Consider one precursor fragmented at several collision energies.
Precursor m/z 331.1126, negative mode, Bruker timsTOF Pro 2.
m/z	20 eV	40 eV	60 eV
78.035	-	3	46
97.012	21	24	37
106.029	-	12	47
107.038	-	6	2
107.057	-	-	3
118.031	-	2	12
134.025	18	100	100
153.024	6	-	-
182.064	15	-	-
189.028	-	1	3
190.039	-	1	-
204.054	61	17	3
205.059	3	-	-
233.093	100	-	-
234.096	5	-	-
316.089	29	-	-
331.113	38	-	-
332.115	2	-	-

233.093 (C12H13N2O3-) rules the low-energy spectrum, and 134.025 (C7H4NO2-) rules the high-energy one.
{"adduct": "[M-H]-", "formula": "C17H20N2O3S", "smiles": "CCN(CC(=O)Nc1ccc(OC)cc1)C(=O)c1ccc(C)s1"}
